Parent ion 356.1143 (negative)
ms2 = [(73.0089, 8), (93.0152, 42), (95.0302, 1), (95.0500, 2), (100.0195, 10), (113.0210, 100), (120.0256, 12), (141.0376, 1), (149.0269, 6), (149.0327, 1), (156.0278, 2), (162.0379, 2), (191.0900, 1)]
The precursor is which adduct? [M-H]-. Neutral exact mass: 357.1210. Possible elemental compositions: C17H21F2NO3S (+1.6 ppm), C16H20FNO7 (-2.3 ppm), C14H19F4NO5 (+4.6 ppm), C9H21Cl2N9O2 (+5.7 ppm); 75 CHNOPSFCl formulas within 10 ppm. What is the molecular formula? C17H21F2NO3S. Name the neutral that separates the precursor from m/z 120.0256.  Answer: C10H17FO3S. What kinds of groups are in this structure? carboxylic acid, amide, thioether, benzene ring, aryl fluoride. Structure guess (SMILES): O=C(O)CCN(Cc1cccc(F)c1F)C(=O)CC1CCSCC1. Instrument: Bruker timsTOF Pro 2. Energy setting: 60 eV. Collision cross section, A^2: 181.0.
